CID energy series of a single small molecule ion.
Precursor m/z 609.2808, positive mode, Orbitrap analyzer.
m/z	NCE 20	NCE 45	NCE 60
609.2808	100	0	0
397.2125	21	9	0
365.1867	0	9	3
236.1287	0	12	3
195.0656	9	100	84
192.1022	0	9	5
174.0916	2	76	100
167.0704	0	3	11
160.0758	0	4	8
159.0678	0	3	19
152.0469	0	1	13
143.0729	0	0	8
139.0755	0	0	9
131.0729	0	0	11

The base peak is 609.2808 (C33H41N2O9+) when the collision energy is low and 174.0916 (C11H12NO+) when it is high.
{"adduct": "[M+H]+", "fragments": "397.2125 C23H29N2O4+; 236.1287 C13H18NO3+; 195.0656 C10H11O4+; 174.0916 C11H12NO+; 167.0704 C9H11O3+; 159.0678 C10H9NO+; 152.0469 C8H8O3+; 131.0729 C9H9N+", "formula": "C33H40N2O9", "class": "Alkaloids and derivatives / Yohimbine alkaloids", "smiles": "COC(=O)C1C2CC3c4[nH]c5cc(OC)ccc5c4CCN3CC2CC(OC(=O)c2cc(OC)c(OC)c(OC)c2)C1OC", "name": "reserpine"}
